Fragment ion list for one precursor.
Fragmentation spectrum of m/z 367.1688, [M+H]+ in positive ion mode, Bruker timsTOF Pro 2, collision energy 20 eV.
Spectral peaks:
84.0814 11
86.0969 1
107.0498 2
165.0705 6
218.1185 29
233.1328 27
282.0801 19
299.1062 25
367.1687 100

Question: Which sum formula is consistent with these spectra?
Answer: C18H26N2O4S
Question: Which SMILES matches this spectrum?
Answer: O=S(=O)(NC1CCCC1)C1CCCN(C(=O)Cc2ccc(O)cc2)C1
